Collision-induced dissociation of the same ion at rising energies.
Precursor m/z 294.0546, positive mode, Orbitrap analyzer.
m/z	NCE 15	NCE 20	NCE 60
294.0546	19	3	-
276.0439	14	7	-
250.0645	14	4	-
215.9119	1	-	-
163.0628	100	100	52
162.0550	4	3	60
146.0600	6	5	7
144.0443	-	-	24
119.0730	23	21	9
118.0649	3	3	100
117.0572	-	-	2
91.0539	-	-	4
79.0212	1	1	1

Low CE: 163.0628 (C9H9NO2+) most intense. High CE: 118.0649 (C8H8N+) most intense.
Q: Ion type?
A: [M+H]+
Q: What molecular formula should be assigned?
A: C12H11N3O4S
Q: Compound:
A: 1-(1H-imidazole-4-sulfonyl)-2,3-dihydro-1H-indole-5-carboxylic acid
Q: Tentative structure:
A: O=C(O)c1ccc2c(c1)CCN2S(=O)(=O)c1cnc[nH]1
